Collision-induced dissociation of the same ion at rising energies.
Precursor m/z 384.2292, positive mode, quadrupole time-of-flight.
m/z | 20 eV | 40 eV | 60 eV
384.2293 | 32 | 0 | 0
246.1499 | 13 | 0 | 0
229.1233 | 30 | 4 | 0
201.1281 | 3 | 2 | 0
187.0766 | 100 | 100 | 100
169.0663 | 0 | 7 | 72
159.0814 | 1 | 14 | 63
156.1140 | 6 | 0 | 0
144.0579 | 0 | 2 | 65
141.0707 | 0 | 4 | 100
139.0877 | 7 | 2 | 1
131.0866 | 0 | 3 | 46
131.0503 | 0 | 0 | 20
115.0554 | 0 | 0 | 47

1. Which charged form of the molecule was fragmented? [M+H]+
2. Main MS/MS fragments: 246.1499 C15H20NO2+; 229.1233 C15H17O2+; 187.0766 C12H11O2+; 169.0663 C12H9O+; 159.0814 C11H11O+; 144.0579 C8H6N3+; 141.0707 C11H9+; 131.0866 C10H11+
3. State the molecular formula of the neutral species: C22H29N3O3
4. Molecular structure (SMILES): CC(C)c1ccc2c(c1)C1(CCO2)CC1C(=O)NCCc1nc(C(C)C)no1
